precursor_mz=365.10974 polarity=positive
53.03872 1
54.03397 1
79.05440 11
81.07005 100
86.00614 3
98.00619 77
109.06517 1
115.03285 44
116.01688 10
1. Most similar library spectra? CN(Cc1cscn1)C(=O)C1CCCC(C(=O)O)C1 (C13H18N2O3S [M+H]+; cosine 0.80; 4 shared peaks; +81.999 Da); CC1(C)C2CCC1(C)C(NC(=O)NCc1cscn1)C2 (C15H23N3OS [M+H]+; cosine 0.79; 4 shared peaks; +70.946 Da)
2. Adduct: [M+H]+
3. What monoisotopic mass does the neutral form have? 364.1028
4. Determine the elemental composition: C16H20N4O2S2
5. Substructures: amide, thiazole
6. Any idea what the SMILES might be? O=C(NCc1nccs1)C1CCC(C(=O)NCc2nccs2)CC1
7. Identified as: (1r,4r)-N1,N4-bis[(1,3-thiazol-2-yl)methyl]cyclohexane-1,4-dicarboxamide
8. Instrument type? Orbitrap ID-X
9. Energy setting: NCE 60%
